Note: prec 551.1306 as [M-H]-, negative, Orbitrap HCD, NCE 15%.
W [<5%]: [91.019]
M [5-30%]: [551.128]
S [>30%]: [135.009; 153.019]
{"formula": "C28H23ClF2N4O4", "smiles": "Cc1cnc(Cl)nc1-c1ccc(N(Cc2ccc(CNC(=O)C(F)F)cc2)C(=O)c2ccc(O)cc2O)cc1"}
